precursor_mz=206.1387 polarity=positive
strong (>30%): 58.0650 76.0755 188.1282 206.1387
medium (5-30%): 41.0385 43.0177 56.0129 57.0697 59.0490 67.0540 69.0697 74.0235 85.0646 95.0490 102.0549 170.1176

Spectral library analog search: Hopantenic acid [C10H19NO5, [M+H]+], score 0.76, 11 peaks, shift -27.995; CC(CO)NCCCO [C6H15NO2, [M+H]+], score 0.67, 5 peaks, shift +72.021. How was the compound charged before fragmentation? [M+H]+. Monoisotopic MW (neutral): 205.1314. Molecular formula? C9H19NO4. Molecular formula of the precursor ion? C9H20NO4+. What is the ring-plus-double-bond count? 1. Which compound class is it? Fatty amides. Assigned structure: CC(C)(CO)C(O)C(=O)NCCCO. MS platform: Orbitrap ID-X. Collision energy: stepped or merged NCE 20/30/60.
